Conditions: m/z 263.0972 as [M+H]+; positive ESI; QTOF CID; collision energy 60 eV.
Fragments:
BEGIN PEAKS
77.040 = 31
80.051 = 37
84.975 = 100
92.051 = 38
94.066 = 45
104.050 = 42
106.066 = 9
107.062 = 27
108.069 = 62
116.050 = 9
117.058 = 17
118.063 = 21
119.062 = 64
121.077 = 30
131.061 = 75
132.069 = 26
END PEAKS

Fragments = 131.061 C8H7N2+, 121.077 C7H9N2+, 119.062 C7H7N2+, 108.069 C6H8N2+, 104.050 C7H6N+, 94.066 C6H8N+, 92.051 C6H6N+, 77.040 C6H5+
Formula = C12H14N4OS
Rdbe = 8
Groups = amide; aniline nitrogen; benzene ring
Smiles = N(CCC)c1ccccc1NC(=O)c1csnn1
